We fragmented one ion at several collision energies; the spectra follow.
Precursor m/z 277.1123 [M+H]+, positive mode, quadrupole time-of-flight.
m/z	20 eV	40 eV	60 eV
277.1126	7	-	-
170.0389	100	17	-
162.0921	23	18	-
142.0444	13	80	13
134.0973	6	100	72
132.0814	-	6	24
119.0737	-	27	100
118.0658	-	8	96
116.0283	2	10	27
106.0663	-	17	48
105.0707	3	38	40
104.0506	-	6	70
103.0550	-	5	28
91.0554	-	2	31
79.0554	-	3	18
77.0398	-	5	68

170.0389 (C6H8N3OS+) rules the low-energy spectrum, and 119.0737 (C8H9N+) rules the high-energy one.
Fragmentation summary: 170.0389 C6H8N3OS+; 162.0921 C10H12NO+; 142.0444 C5H8N3S+; 134.0973 C9H12N+; 132.0814 C9H10N+; 119.0737 C8H9N+; 118.0658 C8H8N+; 116.0283 C3H6N3S+. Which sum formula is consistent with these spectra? C13H16N4OS. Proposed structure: CC(Sc1nncn1C)C(=O)N(C)c1ccccc1.
